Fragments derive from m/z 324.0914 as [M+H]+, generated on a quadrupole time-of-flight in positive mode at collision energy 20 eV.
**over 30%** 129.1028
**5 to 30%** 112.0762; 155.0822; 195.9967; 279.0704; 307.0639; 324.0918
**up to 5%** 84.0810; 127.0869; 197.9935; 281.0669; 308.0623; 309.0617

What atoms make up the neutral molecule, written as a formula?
C15H15ClFN3O2
Major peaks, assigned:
307.0639 C15H13ClFN2O2+, 129.1028 C6H13N2O+, 112.0762 C6H10NO+
Diagnostic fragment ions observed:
84.0810 = tetrahydropyridinium (piperidine type)
Which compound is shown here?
1-(3-chloro-5-fluoro-1H-indole-2-carbonyl)piperidine-4-carboxamide
Which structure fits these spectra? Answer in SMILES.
NC(=O)C1CCN(C(=O)c2[nH]c3ccc(F)cc3c2Cl)CC1
